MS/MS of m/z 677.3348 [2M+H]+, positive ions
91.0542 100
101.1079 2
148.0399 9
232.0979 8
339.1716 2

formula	C20H22N2O3
fragments	232.0979 C13H14NO3+; 148.0399 C8H6NO2+; 91.0542 C7H7+
smiles	c1cc(C(N)=O)ccc1C(=O)N1CCC(COCc2ccccc2)C1
instrument	Bruker timsTOF Pro 2
collision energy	60 eV
ccs	255.9
